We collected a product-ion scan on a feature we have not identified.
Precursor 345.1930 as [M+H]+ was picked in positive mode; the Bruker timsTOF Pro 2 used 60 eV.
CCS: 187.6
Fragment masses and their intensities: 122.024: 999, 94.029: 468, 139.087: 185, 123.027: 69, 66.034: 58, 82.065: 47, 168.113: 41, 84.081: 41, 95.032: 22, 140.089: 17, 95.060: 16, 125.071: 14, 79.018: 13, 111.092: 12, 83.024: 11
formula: C18H24N4O3
groups: amide; pyridine; piperidine
smiles: Cc1noc(C2CCCN(C(=O)c3ccc(OCC(C)C)nc3)C2)n1
